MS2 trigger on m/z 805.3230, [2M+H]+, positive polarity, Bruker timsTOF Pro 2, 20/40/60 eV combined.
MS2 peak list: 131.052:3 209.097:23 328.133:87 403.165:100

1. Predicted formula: C24H22N2O4
2. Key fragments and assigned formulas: 403.165 C24H23N2O4+, 328.133 C22H18NO2+, 209.097 C15H13O+
3. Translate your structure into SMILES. O=C(O)CNC(=O)c1ccc(NC(=O)c2ccccc2CCc2ccccc2)cc1
4. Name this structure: 2-({4-[2-(2-phenylethyl)benzamido]phenyl}formamido)acetic acid
